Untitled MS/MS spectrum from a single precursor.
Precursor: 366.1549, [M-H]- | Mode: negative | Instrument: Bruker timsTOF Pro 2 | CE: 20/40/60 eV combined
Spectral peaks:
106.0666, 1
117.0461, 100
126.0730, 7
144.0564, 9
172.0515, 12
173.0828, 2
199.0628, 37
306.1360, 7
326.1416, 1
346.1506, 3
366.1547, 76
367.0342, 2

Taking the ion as [M-H]-, the neutral mass is 366.1549 + 1.0073 = 367.1622 Da.
57 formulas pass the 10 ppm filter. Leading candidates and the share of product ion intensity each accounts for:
C17H20F3N5O +0.5 ppm, 94%
C13H22N9O2P -3.4 ppm, 93%
C14H22ClN9O -3.8 ppm, 93%
C14H21N7O5 +4.8 ppm, 93%
C19H21N5O3 -6.2 ppm, 94%
Same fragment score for C17H20F3N5O and C19H21N5O3; reported formula C17H20F3N5O (error +0.5 ppm, RDBE 9).
Main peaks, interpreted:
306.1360 C17H16N5O-, loss of F3H3
199.0628 C10H7N4O-, loss of C7H12F3N
144.0564 C8H6N3-, loss of C9H13F3N2O
Hence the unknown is CC1(C)C(C(F)(F)F)CCN1C(=O)NCc1ncnn1-c1ccccc1, corresponding to C17H20F3N5O.
